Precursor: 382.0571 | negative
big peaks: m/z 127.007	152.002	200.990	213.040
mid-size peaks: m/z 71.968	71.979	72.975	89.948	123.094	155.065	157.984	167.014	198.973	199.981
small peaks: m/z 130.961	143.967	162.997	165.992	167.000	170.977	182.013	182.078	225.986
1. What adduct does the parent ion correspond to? [M-H]-
2. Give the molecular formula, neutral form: C15H18ClN5OS2
3. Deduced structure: c1(SCC(=O)Nc2ccc(Cl)cn2)nnc(NC2CCCCC2)s1
4. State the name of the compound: N-(5-chloropyridin-2-yl)-2-{[5-(cyclohexylamino)-1,3,4-thiadiazol-2-yl]sulfanyl}acetamide
5. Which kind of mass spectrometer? Bruker timsTOF Pro 2
6. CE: 40 eV
7. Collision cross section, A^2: 195.8
